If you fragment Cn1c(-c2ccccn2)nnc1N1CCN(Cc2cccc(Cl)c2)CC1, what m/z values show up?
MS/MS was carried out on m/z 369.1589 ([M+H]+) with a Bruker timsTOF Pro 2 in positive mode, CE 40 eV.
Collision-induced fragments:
>30%: 125.0160 [C7H6Cl+], 188.0941, 202.1095 [C10H12N5+], 369.1599 [C19H22ClN6+]
5-30%: 175.0874, 176.0942, 215.1056, 243.1352 [C12H15N6+]
CCS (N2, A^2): 192.7
